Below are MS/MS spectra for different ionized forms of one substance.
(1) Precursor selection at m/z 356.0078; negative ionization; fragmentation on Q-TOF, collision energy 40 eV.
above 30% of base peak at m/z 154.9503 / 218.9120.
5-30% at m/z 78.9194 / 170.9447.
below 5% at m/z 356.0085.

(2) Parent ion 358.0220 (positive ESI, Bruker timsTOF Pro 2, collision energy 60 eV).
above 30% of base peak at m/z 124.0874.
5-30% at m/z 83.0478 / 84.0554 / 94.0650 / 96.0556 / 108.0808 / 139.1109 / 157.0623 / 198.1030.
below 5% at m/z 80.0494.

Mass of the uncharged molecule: 357.0151 from 356.0078 as [M-H]-; 357.0147 from 358.0220 as [M+H]+.
1. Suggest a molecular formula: C13H16BrN3O2S
2. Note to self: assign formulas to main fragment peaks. from the [M-H]- precursor, 218.9120 C6H4BrO2S-; 154.9503 C6H4Br-; 78.9194 Br-
3. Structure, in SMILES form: CC(C)(C)c1cc(NS(=O)(=O)c2ccc(Br)cc2)[nH]n1
